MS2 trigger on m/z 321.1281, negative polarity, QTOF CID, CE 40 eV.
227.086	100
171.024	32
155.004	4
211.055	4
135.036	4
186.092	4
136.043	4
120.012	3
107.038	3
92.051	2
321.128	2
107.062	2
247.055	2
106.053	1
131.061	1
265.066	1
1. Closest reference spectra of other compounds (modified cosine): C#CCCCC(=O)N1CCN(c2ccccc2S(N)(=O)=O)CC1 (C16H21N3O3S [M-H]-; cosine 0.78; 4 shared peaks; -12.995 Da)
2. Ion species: [M-H]-
3. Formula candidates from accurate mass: C16H22N2O3S (+0.8 ppm), C14H24F2N2S2 (+1.5 ppm), C13H23FN2O4S (-2.7 ppm), C16H19FN2O4 (+7.7 ppm); 45 CHNOPSFCl formulas within 10 ppm
4. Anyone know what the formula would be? C16H22N2O3S
5. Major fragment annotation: 227.086 C10H15N2O2S-; 211.055 C9H11N2O2S-; 171.024 C6H7N2O2S-; 155.004 C6H5NO2S-; 135.036 C4H9NO2S-
6. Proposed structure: CC(C)(C)NS(=O)(=O)c1ccccc1NC(=O)C1CC=CC1
